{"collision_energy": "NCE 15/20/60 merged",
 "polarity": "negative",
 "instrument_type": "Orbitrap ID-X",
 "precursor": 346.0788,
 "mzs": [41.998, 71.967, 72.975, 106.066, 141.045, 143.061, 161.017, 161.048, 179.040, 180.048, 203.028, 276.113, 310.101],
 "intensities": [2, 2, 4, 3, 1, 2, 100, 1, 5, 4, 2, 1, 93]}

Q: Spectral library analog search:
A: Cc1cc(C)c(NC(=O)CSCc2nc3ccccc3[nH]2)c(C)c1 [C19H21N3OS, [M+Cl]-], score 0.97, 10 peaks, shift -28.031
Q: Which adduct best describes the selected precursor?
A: [M+Cl]-
Q: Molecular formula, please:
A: C17H17N3OS
Q: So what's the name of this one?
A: 2-[(1H-benzimidazol-2-ylmethyl)sulfanyl]-N-(4-methylphenyl)acetamide
Q: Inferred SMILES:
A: Cc1ccc(NC(=O)CSCc2nc3ccccc3[nH]2)cc1
